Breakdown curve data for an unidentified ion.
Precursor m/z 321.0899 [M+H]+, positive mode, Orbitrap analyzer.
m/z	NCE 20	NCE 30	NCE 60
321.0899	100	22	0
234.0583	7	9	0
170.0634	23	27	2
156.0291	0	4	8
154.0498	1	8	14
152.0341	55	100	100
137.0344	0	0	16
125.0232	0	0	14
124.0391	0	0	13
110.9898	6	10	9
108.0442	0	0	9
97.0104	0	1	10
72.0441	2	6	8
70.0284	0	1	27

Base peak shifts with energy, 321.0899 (C15H17N2O4S+) first, then 152.0341 (C7H6NO3+) at the top of the ramp.
Q: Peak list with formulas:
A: 170.0634 C8H12NOS+, 154.0498 C7H8NO3+, 152.0341 C7H6NO3+, 137.0344 C6H5N2O2+, 124.0391 C6H6NO2+, 97.0104 C5H5S+, 70.0284 C3H4NO+
Q: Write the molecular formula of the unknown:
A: C15H16N2O4S
Q: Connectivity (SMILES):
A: COc1cc(=O)[nH]cc1C(=O)N1CCOC(c2ccsc2)C1
